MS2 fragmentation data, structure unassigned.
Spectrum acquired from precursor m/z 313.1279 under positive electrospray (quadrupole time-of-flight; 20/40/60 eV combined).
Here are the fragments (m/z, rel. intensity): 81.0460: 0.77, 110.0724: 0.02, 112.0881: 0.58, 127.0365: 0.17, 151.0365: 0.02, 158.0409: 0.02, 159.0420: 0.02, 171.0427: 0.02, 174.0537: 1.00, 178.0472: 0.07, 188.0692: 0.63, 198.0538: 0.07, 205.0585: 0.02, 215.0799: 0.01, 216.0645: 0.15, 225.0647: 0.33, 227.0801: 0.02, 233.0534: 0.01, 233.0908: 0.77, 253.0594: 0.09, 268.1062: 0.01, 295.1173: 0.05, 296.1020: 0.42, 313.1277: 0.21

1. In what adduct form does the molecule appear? [M+H]+
2. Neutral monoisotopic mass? 312.1198
3. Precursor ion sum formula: C14H16F3N4O+
4. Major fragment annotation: 296.1020 C14H13F3N3O+, 233.0908 C10H12F3N2O+, 188.0692 C9H9F3N+, 174.0537 C8H7F3N+, 112.0881 C5H10N3+
5. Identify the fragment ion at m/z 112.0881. C5H10N3+
6. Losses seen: H3N (ammonia) to 296.1020
7. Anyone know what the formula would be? C14H15F3N4O
8. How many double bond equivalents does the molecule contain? 8
9. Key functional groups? amide; primary amine; benzene ring; imidazole; trifluoromethyl
10. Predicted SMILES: CN(Cc1c[nH]cn1)C(=O)C(N)c1cccc(C(F)(F)F)c1
